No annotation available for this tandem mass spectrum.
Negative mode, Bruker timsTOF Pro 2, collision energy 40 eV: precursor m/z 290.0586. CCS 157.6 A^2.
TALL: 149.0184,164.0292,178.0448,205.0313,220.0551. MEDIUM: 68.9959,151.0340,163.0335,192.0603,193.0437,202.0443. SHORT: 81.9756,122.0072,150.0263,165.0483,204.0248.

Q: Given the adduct [M-H]-, what is the neutral mass? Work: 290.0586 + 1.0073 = 291.0659 Da.
Note: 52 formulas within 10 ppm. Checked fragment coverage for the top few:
C11H12F3N3OS +1.9 ppm, 100%
C9H14F4NO3P +3.9 ppm, 100%
C7H12F3N3O6 -6.7 ppm, 100%
Coverage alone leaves C11H12F3N3OS and C7H12F3N3O6 tied. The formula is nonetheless C11H12F3N3OS (+1.9 ppm, RDBE 6).
Going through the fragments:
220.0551 C10H10N3OS-, loss of CHF3
178.0448 C8H8N3S-, loss of C3H3F3O
164.0292 C7H6N3S-, loss of C4H5F3O
149.0184 C7H5N2S-, loss of C4H6F3NO
68.9959 CF3-, loss of C10H11N3OS
Fragment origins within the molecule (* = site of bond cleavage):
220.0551 *C(C)(O)CNc1ncnc2scc(C)c12
178.0448 *CNc1ncnc2scc(C)c12
164.0292 *Nc1ncnc2scc(C)c12
149.0184 *c1ncnc2scc(C)c12
We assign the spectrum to 1,1,1-trifluoro-2-methyl-3-({5-methylthieno[2,3-d]pyrimidin-4-yl}amino)propan-2-ol, formula C11H12F3N3OS, SMILES Cc1csc2ncnc(NCC(C)(O)C(F)(F)F)c12.
